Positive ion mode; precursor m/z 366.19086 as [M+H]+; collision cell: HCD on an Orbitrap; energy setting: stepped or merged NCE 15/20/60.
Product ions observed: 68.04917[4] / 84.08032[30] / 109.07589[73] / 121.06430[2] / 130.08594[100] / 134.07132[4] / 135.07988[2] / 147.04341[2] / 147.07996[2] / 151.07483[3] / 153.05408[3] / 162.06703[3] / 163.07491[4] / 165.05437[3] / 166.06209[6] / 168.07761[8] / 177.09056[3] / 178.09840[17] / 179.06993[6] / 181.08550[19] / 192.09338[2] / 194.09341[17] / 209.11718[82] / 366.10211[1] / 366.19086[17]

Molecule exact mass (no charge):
365.1838
What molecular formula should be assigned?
C19H27NO6
Identify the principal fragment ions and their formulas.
209.11718 C12H17O3+, 130.08594 C6H12NO2+, 84.08032 C5H10N+
Signature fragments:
84.08032 = tetrahydropyridinium (piperidine type)
Structure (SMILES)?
CCC(C(=O)N1CCCCC1C(=O)O)c1cc(OC)c(OC)c(OC)c1
